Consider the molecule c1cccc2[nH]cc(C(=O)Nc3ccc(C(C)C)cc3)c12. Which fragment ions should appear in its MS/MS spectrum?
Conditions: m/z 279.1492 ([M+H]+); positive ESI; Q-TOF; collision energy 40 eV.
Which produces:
77.039 ... 5 C6H5+;
89.039 ... 2;
91.055 ... 3 C7H7+;
94.066 ... 43 C6H8N+;
116.050 ... 14 C8H6N+;
118.066 ... 9 C8H8N+;
134.097 ... 3 C9H12N+;
144.045 ... 100 C9H6NO+
